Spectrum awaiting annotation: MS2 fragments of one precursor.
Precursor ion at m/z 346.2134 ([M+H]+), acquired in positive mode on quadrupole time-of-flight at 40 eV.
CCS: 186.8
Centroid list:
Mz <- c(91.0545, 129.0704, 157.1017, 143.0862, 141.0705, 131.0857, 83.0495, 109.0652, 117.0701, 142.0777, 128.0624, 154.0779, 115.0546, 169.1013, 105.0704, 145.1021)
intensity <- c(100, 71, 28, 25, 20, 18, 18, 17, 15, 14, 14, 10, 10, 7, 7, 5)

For [M+H]+ the neutral molecule weighs 346.2134 - 1.0073 = 345.2061.
Formula: C19H27N3O3, +2.6 ppm, RDBE 8 (one of 27 candidates at 10 ppm).
Top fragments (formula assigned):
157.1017 C12H13+, loss of C7H15N3O3
143.0862 C11H11+, loss of C8H17N3O3
141.0705 C11H9+, loss of C8H19N3O3
131.0857 C10H11+, loss of C9H17N3O3
129.0704 C10H9+, loss of C9H19N3O3
117.0701 C9H9+, loss of C10H19N3O3
109.0652 C7H9O+, loss of C12H19N3O2
91.0545 C7H7+, loss of C12H21N3O3; benzyl/tropylium
83.0495 C5H7O+, loss of C14H21N3O2
ID: CCCc1nc(CNC(c2ccccc2)C2(CO)CCOCC2)no1  FORMULA: C19H27N3O3
